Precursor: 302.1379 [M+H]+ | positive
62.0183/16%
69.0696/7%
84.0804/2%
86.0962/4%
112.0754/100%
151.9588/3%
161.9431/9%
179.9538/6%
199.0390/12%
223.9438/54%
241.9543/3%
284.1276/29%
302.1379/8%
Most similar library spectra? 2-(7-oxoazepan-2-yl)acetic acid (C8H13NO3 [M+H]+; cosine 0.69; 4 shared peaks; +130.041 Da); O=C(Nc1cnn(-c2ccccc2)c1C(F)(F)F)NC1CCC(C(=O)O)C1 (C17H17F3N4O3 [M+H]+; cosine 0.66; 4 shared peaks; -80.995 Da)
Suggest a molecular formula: C17H19NO4
Give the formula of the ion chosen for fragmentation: C17H20NO4+
Major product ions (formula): 284.1276 C17H18NO3+, 199.0390 C12H7O3+, 112.0754 C6H10NO+
MS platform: Orbitrap ID-X
Energy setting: NCE 20
